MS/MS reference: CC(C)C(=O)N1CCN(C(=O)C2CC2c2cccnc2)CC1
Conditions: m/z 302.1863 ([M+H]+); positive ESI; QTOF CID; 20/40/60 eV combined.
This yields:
mz 87.0921; relInt 0.24; assignment C4H11N2+
mz 91.0544; relInt 0.21; assignment C7H7+
mz 117.0575; relInt 0.21; assignment C8H7N+
mz 118.0653; relInt 0.67; assignment C8H8N+
mz 128.0498; relInt 0.03; assignment C9H6N+
mz 146.0603; relInt 0.54; assignment C9H8NO+
mz 157.1339; relInt 0.13; assignment C8H17N2O+
mz 232.1451; relInt 0.68; assignment C13H18N3O+
mz 302.1871; relInt 1.00; assignment C17H24N3O2+
CCS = 170.7
